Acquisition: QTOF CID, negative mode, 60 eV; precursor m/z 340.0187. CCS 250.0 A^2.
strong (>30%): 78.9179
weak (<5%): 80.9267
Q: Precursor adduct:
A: [M-H]-
Q: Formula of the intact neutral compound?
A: C14H16BrNO4
Q: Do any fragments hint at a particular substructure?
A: 78.9179 = bromide
Q: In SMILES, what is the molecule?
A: COc1cc(Br)ccc1C(=O)N1CCC(C)(C(=O)O)C1
